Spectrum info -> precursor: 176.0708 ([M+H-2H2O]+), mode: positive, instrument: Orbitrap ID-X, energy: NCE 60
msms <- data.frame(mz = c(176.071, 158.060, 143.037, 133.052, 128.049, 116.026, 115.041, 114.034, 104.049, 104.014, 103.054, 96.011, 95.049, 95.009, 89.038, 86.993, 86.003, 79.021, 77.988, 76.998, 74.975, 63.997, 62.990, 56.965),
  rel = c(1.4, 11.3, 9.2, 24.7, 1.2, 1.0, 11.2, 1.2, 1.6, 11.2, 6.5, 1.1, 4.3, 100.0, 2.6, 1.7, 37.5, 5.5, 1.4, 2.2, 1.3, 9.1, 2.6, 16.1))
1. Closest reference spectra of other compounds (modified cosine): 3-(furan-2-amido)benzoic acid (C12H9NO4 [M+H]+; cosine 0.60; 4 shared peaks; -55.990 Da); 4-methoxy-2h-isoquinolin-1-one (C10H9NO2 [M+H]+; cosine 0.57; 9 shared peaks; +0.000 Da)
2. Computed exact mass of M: 211.0845
3. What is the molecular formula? C10H13NO4
4. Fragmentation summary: 158.060 C10H8NO+, 133.052 C8H7NO+, 115.041 C8H5N+
5. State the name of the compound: 2-hydroxy-2-methyl-3-(6-methyl-2-oxo-1,2-dihydropyridin-1-yl)propanoic acid
6. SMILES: Cc1cccc(=O)n1CC(C)(O)C(=O)O
